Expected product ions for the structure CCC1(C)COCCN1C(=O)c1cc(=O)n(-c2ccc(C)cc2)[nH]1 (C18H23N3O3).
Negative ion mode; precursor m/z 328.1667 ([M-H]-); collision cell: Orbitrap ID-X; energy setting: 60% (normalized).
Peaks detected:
tall, over 30%: 171.0557 [C10H7N2O-],131.0609 [C8H7N2-],65.9980 [C3NO-],130.0656. medium, 5 to 30%: 41.9981 [CNO-],40.0188 [C2H2N-],106.0657 [C7H8N-],173.0713 [C10H9N2O-],186.0790. short, up to 5%: 198.0666 [C11H8N3O-],199.0871,300.1711 [C17H22N3O2-],328.1660 [C18H22N3O3-],66.0344 [C4H4N-],213.1024,201.0661 [C11H9N2O2-],185.0714 [C11H9N2O-].
